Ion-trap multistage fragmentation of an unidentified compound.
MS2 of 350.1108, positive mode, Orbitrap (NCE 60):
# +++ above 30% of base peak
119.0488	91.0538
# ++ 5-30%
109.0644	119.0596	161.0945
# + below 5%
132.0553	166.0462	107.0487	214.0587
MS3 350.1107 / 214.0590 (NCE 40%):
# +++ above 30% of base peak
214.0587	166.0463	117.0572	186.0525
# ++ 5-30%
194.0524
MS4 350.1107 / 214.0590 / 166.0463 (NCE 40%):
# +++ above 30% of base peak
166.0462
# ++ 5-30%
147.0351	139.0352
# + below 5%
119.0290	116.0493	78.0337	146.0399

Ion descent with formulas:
C17H15F3N3O2+, minus C8H8O2 gives C9H7F3N3+, minus FHN2 gives C9H6F2N+
Question: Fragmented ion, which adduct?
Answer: [M+H]+
Question: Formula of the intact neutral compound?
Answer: C17H14F3N3O2
Question: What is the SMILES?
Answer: Cc1cccc(C(=O)N2N=C(c3ccncc3)CC2(O)C(F)(F)F)c1
